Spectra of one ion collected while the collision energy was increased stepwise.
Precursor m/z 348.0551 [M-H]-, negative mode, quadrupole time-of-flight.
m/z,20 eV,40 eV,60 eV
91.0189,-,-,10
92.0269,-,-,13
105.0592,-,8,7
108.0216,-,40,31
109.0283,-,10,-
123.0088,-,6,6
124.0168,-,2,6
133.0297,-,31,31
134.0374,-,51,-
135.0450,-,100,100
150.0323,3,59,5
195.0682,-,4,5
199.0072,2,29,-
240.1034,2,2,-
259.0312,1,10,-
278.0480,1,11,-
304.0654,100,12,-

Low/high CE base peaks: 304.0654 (C15H14NO4S-) / 135.0450 (C8H7O2-).
- Key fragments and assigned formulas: 304.0654 C15H14NO4S-; 278.0480 C13H12NO4S-; 199.0072 C8H7O4S-; 135.0450 C8H7O2-; 134.0374 C8H6O2-; 133.0297 C8H5O2-; 108.0216 C6H4O2-; 92.0269 C6H4O-
- Formula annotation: C16H15NO6S
- Resolved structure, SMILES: O=C(O)Cc1cccc(NS(=O)(=O)c2cccc3c2OCCO3)c1
